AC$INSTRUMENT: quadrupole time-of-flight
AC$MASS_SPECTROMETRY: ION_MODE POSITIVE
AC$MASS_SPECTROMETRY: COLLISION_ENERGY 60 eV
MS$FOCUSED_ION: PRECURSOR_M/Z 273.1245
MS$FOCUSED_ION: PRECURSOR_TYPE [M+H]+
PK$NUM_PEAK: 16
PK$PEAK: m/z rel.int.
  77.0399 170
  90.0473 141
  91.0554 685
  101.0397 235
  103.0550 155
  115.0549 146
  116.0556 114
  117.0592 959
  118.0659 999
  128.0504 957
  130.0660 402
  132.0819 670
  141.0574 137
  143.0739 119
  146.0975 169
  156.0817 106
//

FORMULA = C15H16N2O3
SMILES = c1(OC)cc(C(=O)N2CCc3cccc(CC)c32)on1
